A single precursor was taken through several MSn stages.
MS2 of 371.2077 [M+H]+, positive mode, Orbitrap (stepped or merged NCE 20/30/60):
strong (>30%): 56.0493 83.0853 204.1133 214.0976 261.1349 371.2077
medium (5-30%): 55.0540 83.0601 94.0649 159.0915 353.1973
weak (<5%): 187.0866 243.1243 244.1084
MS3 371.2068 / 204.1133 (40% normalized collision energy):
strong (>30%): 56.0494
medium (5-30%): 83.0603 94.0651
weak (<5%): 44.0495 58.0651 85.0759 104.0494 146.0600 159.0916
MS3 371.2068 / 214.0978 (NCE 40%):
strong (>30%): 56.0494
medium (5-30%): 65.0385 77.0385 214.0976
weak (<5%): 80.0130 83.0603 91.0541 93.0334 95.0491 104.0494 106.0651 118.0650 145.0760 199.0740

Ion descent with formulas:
C20H27N4O3+, minus C9H13NO2 gives C11H14N3O+
C20H27N4O3+, minus C8H15NO2 gives C12H12N3O+
FORMULA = C20H26N4O3
SMILES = Cc1c(NC(=O)CNC(=O)C2CCCCC2)c(=O)n(-c2ccccc2)n1C
